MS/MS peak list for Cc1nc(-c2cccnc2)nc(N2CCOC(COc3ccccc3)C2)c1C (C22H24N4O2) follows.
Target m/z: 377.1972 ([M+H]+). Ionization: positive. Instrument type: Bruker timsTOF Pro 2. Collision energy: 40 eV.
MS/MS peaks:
M/Z          I(rel)       assignment
184.087      11           C11H10N3+
213.114      19           C12H13N4+
225.114      10           C13H13N4+
227.130      100          C13H15N4+
239.130      26           C14H15N4+
241.145      27           C14H17N4+
283.156      23           C16H19N4O+
377.197      55           C22H25N4O2+
CCS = 186.8
